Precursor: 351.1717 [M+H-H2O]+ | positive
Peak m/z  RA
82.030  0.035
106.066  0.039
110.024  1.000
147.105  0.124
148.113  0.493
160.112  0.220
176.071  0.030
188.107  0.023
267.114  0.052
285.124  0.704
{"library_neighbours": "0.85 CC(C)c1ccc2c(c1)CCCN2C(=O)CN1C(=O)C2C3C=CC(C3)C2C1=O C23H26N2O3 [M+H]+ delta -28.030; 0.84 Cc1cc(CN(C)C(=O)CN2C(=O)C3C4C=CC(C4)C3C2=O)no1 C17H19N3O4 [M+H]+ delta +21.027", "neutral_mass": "368.1736", "candidate_formulas": "C15H30Cl2N4O2 (+1.1 ppm), C19H29FN2S2 (-1.7 ppm), C12H26FN6O4P (+3.4 ppm), C21H24N2O4 (+3.8 ppm), C15H29FN2O5S (-8.5 ppm); 69 CHNOPSFCl formulas within 10 ppm", "formula": "C21H24N2O4", "fragments": "285.124 C16H17N2O3+; 267.114 C16H15N2O2+; 148.113 C10H14N+; 147.105 C10H13N+; 110.024 C5H4NO2+", "groups": "amide, phenol, aniline nitrogen, benzene ring, morpholine", "smiles": "O=C(c1ccc(N2CCOCC2)cc1)N1CCOC(c2cccc(O)c2)C1", "instrument": "Bruker timsTOF Pro 2", "collision_energy": "40 eV", "ccs": "179.0"}
